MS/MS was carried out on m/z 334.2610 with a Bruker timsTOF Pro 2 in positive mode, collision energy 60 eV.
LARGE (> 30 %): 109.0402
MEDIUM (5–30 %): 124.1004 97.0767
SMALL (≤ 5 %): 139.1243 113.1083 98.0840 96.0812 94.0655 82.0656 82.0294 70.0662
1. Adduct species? [M+H]+
2. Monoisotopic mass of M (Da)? 333.2529
3. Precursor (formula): C18H32N5O+
4. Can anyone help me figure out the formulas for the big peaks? 124.1004 C7H12N2+, 109.0402 C5H5N2O+, 98.0840 C5H10N2+, 97.0767 C5H9N2+, 82.0294 C4H4NO+
5. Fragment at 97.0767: C5H9N2+
6. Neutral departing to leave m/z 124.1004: C11H20N3O
7. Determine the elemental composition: C18H31N5O
8. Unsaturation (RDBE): 6
9. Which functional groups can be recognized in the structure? amide, tertiary amine, piperazine, pyrazole
10. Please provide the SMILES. CCC(CC)n1ncc(C(=O)N2CC(N3CCN(C)CC3)C2)c1C
11. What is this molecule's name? 1-methyl-4-{1-[5-methyl-1-(pentan-3-yl)-1H-pyrazole-4-carbonyl]azetidin-3-yl}piperazine
